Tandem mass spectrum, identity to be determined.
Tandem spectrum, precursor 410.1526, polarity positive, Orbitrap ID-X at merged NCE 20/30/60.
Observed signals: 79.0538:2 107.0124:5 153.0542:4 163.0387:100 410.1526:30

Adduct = [M+H]+
Formula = C22H23N3O3S
Smiles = Cc1cc(C)c2sc(N3CCN(C(=O)c4ccc5c(c4)OCCO5)CC3)nc2c1
